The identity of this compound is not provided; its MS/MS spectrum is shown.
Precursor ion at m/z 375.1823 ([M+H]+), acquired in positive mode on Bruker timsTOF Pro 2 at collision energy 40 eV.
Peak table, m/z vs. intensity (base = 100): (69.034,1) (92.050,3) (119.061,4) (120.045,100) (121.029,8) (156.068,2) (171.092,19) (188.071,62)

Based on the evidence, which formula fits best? C22H22N4O2. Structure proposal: O=C(Nc1ccc(C(=O)N2CCCC2c2nc3ccccc3[nH]2)cc1)C1CC1.
